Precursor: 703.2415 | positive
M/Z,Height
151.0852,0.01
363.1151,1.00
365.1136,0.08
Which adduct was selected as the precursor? [2M+Na]+
Anyone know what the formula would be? C16H21FN2O3S
Functional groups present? amide; methoxy; thioether; benzene ring; pyrrolidine; aryl fluoride
What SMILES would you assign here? COc1ccc(F)cc1CSCC(=O)NCC(=O)N1CCCC1
Instrument: Bruker timsTOF Pro 2
CE: stepped 20/40/60 eV
CCS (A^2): 253.9
